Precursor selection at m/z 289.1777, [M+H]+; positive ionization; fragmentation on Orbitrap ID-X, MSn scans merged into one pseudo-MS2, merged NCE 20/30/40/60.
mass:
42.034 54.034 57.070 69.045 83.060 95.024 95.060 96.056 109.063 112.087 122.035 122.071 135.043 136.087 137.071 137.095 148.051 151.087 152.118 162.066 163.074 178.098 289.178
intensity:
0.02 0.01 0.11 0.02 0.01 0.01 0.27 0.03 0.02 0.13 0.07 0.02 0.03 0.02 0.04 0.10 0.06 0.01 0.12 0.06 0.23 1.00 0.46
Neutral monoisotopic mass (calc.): 288.1699. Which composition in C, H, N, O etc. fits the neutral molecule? C14H20N6O. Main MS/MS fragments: 178.098 C9H12N3O+, 163.074 C8H9N3O+, 152.118 C8H14N3+, 137.095 C7H11N3+, 122.035 C5H4N3O+, 112.087 C5H10N3+, 95.060 C5H7N2+, 57.070 C4H9+. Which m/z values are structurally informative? 57.070 = butyl cation. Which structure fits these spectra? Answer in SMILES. Cn1cc(CNC(=O)Nc2cnc(C(C)(C)C)nc2)cn1.
